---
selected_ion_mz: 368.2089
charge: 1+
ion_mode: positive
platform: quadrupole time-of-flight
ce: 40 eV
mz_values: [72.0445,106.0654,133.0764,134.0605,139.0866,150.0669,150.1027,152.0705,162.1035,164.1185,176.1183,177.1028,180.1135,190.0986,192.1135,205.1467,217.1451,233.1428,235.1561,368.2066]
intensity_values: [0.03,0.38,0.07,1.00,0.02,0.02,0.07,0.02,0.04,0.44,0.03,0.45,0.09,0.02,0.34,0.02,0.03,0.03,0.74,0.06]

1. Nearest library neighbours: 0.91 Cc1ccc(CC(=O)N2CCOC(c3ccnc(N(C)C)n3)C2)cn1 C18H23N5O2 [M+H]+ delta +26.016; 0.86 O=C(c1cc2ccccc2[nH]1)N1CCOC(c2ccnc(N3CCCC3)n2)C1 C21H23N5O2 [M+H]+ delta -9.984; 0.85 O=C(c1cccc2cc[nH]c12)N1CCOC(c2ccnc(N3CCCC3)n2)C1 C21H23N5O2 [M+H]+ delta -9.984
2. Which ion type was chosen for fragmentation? [M+H]+
3. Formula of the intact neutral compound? C20H25N5O2
4. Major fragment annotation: 235.1561 C12H19N4O+, 177.1028 C10H13N2O+, 164.1185 C9H14N3+, 134.0605 C8H8NO+, 106.0654 C7H8N+
5. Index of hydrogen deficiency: 11
6. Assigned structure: Cc1ccc(CC(=O)N2CCOC(c3ccnc(N4CCCC4)n3)C2)cn1
